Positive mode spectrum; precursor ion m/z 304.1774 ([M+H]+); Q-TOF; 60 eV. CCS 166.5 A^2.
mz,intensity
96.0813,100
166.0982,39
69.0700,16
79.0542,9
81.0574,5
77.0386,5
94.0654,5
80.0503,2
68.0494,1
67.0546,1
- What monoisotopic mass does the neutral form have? 303.1695
- Peak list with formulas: 166.0982 C8H12N3O+, 96.0813 C6H10N+, 69.0700 C5H9+
- Assign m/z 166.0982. C8H12N3O+
- The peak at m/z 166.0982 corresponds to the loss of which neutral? C7H10N2O
- What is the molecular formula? C15H21N5O2
- What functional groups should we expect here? amide; nitrile
- Any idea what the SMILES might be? N#CCCN(C(=O)Cn1nc2n(c1=O)CCCCC2)C1CC1
- Name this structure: N-(2-cyanoethyl)-N-cyclopropyl-2-{3-oxo-2H,3H,5H,6H,7H,8H,9H-[1,2,4]triazolo[4,3-a]azepin-2-yl}acetamide
